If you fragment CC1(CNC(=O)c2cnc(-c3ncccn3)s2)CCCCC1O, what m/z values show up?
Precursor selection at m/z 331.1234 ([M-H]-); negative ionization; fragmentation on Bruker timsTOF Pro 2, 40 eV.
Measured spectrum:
109.067 16 C7H9O-
111.082 100 C7H11O-
162.014 51 C7H4N3S-
168.102 2 C9H14NO2-
